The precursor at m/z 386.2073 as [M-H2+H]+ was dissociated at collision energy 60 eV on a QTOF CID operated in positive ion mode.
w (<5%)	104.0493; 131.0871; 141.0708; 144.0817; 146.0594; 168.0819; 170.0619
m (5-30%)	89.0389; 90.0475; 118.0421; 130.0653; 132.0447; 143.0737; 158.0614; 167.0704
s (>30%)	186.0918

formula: C21H29N3O4
smiles: CNC(=O)C1(COC)CCCN1C(=O)C(C(C)C)N1Cc2ccccc2C1=O
